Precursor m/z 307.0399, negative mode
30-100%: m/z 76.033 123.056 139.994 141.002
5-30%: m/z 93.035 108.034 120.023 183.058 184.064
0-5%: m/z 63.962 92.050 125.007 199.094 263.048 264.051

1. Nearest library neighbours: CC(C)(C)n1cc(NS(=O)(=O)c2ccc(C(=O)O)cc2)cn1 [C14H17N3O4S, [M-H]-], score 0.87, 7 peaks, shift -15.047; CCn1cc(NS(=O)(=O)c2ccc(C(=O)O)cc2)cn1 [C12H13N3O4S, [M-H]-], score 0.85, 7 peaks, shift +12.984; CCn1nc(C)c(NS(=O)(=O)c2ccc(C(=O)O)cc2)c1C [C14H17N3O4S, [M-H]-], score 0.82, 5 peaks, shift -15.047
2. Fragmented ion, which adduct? [M-H]-
3. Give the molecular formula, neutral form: C13H12N2O5S
4. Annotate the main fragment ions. 141.002 C6H5O2S-, 139.994 C6H4O2S-, 123.056 C6H7N2O-, 120.023 C7H4O2-, 76.033 C6H4-
5. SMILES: Cn1cccc(NS(=O)(=O)c2ccc(C(=O)O)cc2)c1=O
6. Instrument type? Bruker timsTOF Pro 2
7. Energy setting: 40 eV
8. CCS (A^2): 163.8
